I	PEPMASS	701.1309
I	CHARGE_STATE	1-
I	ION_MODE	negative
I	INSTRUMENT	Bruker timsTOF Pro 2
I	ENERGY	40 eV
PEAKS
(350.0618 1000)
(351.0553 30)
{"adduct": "[2M-H]-", "formula": "C15H14FN3O4S", "fragments": "350.0618 C15H13FN3O4S-"}
